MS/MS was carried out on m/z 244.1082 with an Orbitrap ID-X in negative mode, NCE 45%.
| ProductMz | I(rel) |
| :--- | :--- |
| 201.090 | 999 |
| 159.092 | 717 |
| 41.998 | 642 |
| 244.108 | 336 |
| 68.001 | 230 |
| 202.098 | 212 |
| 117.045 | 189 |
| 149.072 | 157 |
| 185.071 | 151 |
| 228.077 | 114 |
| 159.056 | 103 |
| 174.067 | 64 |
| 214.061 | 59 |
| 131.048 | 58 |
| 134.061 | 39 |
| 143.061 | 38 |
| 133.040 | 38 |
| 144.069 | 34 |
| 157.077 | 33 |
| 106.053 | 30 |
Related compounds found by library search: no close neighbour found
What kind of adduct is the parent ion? [M-H]-
Formulas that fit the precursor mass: C8H16ClN7 (-0.4 ppm), C10H19ClF3N (-1.4 ppm), C8H15F4N3O (+1.4 ppm), C13H15N3O2 (-3.9 ppm)
Identify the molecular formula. C13H15N3O2
Precursor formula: C13H14N3O2-
Key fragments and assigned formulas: 228.077 C12H10N3O2-; 202.098 C11H12N3O-; 201.090 C11H11N3O-; 185.071 C11H9N2O-; 159.092 C10H11N2-; 117.045 C7H5N2-; 68.001 C2N2O-; 41.998 CNO-
Determine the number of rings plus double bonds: 8
How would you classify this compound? Anilides
Can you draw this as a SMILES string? CC(=O)Nc1ccc(C2=NNC(=O)CC2C)cc1
